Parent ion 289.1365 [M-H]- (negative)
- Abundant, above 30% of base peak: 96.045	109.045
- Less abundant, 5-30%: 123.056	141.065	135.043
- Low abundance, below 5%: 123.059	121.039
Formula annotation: C16H19FN2O2
Looking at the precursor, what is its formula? C16H18FN2O2-
Top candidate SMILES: C1CCC(=O)NC1C(=O)NC1CCCc2cc(F)ccc21
Instrument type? Bruker timsTOF Pro 2
Collision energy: 60 eV
CCS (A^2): 171.3
